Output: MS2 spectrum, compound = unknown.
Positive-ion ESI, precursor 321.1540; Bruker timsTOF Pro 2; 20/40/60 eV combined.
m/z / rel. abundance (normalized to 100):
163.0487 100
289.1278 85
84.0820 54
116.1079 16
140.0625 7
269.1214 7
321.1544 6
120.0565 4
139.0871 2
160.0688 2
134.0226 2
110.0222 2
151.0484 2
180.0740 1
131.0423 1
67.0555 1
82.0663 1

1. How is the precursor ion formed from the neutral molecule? [M+H]+
2. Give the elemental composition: C13H19F3N4O2
3. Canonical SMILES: COC1(CNC(=O)NCc2cn(C)nc2C(F)(F)F)CCC1
